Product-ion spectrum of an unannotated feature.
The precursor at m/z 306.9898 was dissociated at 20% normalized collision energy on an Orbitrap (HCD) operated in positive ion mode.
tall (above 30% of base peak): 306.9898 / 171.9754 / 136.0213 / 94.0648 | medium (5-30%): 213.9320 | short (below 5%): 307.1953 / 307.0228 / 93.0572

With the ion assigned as [M+H]+, the free molecule has mass 306.9898 - 1.0073 = 305.9825.
Elemental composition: C13H11BrN2S, -0.4 ppm, RDBE 9.
My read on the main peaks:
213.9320 C7H5BrNS+, loss of C6H7N
171.9754 C6H7BrN+, loss of C7H5NS
136.0213 C7H6NS+, loss of C6H6BrN
94.0648 C6H8N+, loss of C7H4BrNS
Bond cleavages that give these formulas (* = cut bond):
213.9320 *C(=S)Nc1ccccc1Br
171.9754 *Nc1ccccc1Br
136.0213 *C(=S)Nc1ccccc1
94.0648 *Nc1ccccc1
Record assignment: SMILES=S=C(Nc1ccccc1)Nc1ccccc1Br; formula=C13H11BrN2S
